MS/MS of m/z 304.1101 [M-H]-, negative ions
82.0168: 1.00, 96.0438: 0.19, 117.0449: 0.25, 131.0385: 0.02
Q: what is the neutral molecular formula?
C15H16FN3O3
Ion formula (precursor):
C15H15FN3O3-
Identify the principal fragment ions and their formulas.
117.0449 C7H5N2-, 96.0438 C5H6NO-, 82.0168 C3H2N2O-
Can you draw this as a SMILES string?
Cc1cc(C(=O)NC2COCC2Oc2cn[nH]c2)ccc1F
Which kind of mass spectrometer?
Bruker timsTOF Pro 2
Collision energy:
60 eV
CCS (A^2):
177.9
